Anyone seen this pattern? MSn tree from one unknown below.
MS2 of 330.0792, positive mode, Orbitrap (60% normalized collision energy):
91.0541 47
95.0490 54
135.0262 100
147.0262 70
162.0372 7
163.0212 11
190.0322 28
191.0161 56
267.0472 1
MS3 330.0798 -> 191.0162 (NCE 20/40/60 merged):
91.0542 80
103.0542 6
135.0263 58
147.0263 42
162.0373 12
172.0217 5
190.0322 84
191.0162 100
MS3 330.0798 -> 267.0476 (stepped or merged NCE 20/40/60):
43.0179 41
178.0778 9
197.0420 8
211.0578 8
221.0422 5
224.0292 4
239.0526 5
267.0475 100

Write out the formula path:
C17H16NO4S+ -(C7H9NO2)-> C10H7O2S+
C17H16NO4S+ -(CH5NO2)-> C16H11O2S+
Adduct	[M+H]+
Formula	C17H15NO4S
Smiles	c12ccccc1c(CNC(=O)Cc1ccc(C)o1)c(C(=O)O)s2
